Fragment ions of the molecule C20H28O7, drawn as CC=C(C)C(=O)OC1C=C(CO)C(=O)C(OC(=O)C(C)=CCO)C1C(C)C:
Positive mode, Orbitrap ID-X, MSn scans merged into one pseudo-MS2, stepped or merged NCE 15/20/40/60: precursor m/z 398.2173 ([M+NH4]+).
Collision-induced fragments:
30-100%	55.0542 71.0490 83.0490 263.1278 265.1435
5-30%	43.0543 99.0439 247.1329
